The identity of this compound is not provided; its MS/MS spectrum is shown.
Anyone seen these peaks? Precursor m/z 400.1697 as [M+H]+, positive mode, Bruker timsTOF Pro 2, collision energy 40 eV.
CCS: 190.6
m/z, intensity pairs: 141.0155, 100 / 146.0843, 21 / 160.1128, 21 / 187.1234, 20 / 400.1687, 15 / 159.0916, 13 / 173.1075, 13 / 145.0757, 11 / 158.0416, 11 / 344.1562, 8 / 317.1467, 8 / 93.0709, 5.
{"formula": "C19H19F2N7O", "smiles": "O=C(NCC12CCCC1CN(c1ccc3nnnn3n1)C2)c1c(F)cccc1F"}
